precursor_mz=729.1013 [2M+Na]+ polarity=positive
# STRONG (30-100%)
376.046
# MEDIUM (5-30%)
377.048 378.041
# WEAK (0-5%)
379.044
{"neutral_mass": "353.0556", "formula": "C16H16FNO3S2", "instrument": "Bruker timsTOF Pro 2", "collision_energy": "20 eV", "ccs": "258.4"}
